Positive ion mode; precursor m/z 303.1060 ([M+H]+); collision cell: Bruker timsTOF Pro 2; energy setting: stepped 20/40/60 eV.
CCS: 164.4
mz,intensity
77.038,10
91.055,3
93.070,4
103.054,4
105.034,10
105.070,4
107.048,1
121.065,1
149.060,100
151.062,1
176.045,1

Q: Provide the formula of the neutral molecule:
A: C17H18O3S
Q: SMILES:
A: C(c1ccccc1C)S(=O)Cc1cccc2c1OCCO2
